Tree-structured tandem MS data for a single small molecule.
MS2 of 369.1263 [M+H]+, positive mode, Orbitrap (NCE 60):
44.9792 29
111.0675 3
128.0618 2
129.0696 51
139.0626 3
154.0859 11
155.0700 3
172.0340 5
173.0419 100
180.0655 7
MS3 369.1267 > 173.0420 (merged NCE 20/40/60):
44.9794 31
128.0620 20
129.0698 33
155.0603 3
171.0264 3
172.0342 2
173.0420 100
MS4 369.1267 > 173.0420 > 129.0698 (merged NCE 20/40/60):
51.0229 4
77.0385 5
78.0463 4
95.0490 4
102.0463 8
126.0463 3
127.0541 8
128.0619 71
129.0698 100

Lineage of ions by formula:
C20H21N2O3S+ -(C9H12N2O3)-> C11H9S+ -(CS)-> C10H9+
{"formula": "C20H20N2O3S", "smiles": "COc1cc(NC(=O)NCc2ccccc2-c2ccsc2)cc(OC)c1"}
